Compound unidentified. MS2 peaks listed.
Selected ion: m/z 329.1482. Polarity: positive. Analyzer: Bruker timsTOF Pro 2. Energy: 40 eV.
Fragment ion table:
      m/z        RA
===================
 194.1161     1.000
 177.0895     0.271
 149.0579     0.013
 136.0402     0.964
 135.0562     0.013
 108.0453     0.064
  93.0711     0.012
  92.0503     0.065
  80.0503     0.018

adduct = [M+H]+
formula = C16H19F3N2O2
smiles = Cc1cncc(C(=O)N2C3CCC2CC(CC(F)(F)F)C3)c1O
